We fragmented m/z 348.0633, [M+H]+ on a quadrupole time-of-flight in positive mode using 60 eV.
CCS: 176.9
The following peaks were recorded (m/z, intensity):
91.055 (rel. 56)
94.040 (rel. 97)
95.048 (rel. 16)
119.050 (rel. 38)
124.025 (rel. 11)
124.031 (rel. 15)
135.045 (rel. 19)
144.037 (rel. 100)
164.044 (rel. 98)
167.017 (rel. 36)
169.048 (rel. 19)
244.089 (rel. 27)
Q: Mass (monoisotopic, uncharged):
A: 347.0551
Q: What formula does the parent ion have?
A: C13H13F3N3O3S+
Q: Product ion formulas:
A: 164.044 C5H5F3N3+, 144.037 C5H4F2N3+, 94.040 C4H4N3+
Q: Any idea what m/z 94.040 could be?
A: C4H4N3+
Q: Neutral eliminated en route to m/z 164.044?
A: C8H8O3S
Q: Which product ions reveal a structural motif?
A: 91.055 = benzyl/tropylium
Q: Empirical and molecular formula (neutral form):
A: C13H12F3N3O3S
Q: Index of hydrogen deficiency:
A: 8
Q: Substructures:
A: sulfonamide, benzene ring, pyrazole, trifluoromethyl
Q: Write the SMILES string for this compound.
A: Cn1cc(NS(=O)(=O)c2ccc3c(c2)CCO3)c(C(F)(F)F)n1
